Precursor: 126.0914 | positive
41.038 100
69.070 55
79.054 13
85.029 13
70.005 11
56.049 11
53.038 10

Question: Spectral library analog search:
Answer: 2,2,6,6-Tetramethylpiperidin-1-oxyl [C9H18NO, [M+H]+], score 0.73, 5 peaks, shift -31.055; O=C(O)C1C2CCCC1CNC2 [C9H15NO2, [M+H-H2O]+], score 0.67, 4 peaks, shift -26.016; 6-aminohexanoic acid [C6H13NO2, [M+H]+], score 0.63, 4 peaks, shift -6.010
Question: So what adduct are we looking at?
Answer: [M+H-H2O]+
Question: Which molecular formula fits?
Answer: C7H13NO2
Question: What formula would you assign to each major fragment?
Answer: 79.054 C6H7+; 69.070 C5H9+; 56.049 C3H6N+; 53.038 C4H5+; 41.038 C3H5+
Question: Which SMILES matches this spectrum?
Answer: NCC1(C(=O)O)CCCC1
Question: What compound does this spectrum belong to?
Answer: 1-(aminomethyl)cyclopentanecarboxylic acid
Question: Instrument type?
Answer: Orbitrap ID-X
Question: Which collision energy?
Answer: NCE 60%
